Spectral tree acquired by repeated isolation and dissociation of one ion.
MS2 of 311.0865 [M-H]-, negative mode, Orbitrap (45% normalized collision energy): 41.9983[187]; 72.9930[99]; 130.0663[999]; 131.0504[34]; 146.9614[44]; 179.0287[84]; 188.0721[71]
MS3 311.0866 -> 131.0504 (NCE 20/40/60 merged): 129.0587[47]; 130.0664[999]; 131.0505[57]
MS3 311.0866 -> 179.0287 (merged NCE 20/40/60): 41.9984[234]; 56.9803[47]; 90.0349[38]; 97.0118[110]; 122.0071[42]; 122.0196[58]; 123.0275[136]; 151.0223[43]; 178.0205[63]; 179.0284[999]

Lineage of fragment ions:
C17H15N2O2S- -(C8H8N2OS)-> C9H7O-
C17H15N2O2S- -(C9H8O)-> C8H7N2OS-
- Chemical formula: C17H16N2O2S
- Give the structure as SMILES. Cc1ccc(CC(=O)Nc2cc(-c3ccc(C)s3)no2)cc1
- Known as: 2-(4-METHYLPHENYL)-N-[3-(5-METHYLTHIOPHEN-2-YL)-1,2-OXAZOL-5-YL]ACETAMIDE
